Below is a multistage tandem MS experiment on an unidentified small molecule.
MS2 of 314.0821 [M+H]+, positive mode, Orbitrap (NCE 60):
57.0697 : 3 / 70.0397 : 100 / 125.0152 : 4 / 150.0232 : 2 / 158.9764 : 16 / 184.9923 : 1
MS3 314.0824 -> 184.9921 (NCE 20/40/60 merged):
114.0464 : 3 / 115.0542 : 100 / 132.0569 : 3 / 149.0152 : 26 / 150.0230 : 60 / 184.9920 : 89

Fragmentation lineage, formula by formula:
C14H18Cl2N3O+ -(C5H11N3O)-> C9H7Cl2+
{"formula": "C14H17Cl2N3O", "class": "Benzenoids > Benzene and substituted derivatives > Halobenzenes", "smiles": "CCCCC(O)(Cn1cncn1)c1ccc(Cl)cc1Cl", "name": "Hexaconazole"}
